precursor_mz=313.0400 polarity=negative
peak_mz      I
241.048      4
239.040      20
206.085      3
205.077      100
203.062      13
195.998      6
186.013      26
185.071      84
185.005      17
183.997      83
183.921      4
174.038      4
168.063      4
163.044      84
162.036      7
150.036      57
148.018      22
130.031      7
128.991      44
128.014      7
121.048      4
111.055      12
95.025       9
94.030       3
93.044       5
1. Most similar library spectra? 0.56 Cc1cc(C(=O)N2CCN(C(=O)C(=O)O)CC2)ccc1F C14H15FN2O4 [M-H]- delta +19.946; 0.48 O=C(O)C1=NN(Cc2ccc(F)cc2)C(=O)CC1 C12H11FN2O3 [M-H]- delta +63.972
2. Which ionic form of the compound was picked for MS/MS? [M-H]-
3. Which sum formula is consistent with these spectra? C13H12ClFN2O4
4. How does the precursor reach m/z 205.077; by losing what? C2HClO3
5. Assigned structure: O=C(O)C(=O)N1CCN(C(=O)c2ccc(F)c(Cl)c2)CC1
6. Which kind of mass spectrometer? Bruker timsTOF Pro 2
7. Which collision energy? 40 eV
8. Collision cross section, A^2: 175.9
